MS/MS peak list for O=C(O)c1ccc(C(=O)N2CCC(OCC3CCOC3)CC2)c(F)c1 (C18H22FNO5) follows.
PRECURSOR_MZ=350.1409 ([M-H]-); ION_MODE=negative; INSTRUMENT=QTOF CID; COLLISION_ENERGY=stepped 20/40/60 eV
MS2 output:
146.0611	3
184.0764	18
286.1447	28
306.1509	100
350.1406	77
